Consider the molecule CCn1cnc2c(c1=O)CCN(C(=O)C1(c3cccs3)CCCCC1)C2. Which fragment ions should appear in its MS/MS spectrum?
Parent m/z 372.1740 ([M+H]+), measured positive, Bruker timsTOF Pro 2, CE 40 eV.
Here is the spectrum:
81.0706 8 C6H9+
92.0501 29
97.0113 83 C5H5S+
135.0558 30 C7H7N2O+
163.0871 53 C9H11N2O+
164.0863 8
165.0738 41 C10H13S+
178.0617 19 C8H8N3O2+
180.0773 5 C8H10N3O2+
206.0929 100 C10H12N3O2+
208.1085 5 C10H14N3O2+
CCS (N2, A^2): 185.9
